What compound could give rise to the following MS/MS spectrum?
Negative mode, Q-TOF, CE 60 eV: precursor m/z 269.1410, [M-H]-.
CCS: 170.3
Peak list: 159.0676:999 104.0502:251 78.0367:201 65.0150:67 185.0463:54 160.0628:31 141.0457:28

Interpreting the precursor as [M-H]- gives M = 269.1410 + 1.0073, i.e. 270.1483 Da.
16 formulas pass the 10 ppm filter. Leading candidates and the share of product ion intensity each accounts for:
C15H18N4O +0.8 ppm, 88%
C13H23N2O2P -5.3 ppm, 83%
C8H15FN10 +6.5 ppm, 84%
Since C15H18N4O explains more fragment intensity than any rival, it was chosen (+0.8 ppm, RDBE 9).
Taking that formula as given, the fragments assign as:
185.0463 C9H5N4O-, loss of C6H12
160.0628 C9H8N2O-, loss of C6H9N2
159.0676 C8H7N4-, loss of C7H10O
65.0150 C3HN2-, loss of C12H16N2O
ID: c1(NC(=O)CC2CCCC2)cc(-c2ccncc2)n[nH]1  FORMULA: C15H18N4O
